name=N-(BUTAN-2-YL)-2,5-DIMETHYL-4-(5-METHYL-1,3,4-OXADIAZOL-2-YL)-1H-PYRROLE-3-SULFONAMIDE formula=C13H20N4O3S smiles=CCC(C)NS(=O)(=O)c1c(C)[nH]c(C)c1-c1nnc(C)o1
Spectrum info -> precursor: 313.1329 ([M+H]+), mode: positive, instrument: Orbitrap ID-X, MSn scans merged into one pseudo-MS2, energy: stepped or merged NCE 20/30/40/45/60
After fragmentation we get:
+++ (30-100%): [67.0177,135.0552,178.0974,240.0436,257.0702,313.1331]
++ (5-30%): [42.0338,66.0337,80.0494,109.0395,123.0552,192.0767]
